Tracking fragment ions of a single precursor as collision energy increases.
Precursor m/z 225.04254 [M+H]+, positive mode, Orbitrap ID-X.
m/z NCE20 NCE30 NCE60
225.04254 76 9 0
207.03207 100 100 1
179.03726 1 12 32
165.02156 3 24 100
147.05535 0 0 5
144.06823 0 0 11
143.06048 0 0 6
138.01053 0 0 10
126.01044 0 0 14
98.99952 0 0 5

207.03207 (C10H8ClN2O+) is most intense at low collision energy but is overtaken by 165.02156 (C8H6ClN2+) at high collision energy.
Peak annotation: 207.03207 C10H8ClN2O+, 179.03726 C9H8ClN2+, 165.02156 C8H6ClN2+, 144.06823 C9H8N2+
Chemical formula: C10H9ClN2O2
Can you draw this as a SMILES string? c1(CCC(=O)O)nc2c(Cl)cccc2[nH]1
